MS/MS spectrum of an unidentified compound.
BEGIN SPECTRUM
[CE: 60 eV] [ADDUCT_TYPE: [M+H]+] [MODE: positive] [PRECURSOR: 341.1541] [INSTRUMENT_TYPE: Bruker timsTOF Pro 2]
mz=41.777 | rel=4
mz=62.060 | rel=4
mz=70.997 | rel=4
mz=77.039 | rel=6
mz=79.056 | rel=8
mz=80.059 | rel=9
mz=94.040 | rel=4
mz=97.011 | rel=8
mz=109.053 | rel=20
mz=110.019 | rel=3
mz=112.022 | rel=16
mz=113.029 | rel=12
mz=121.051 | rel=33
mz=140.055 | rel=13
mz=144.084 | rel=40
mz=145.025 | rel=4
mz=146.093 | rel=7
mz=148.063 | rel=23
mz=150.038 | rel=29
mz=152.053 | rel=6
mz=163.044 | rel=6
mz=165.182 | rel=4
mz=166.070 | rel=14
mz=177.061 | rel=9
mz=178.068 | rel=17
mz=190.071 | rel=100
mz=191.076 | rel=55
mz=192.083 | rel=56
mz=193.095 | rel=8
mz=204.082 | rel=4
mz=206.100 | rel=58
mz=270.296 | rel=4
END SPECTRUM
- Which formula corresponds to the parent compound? C17H20N6S
- Structure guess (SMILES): c1cn2cnnc2c(N2CCCC(c3nc4c(s3)CCCC4)C2)n1
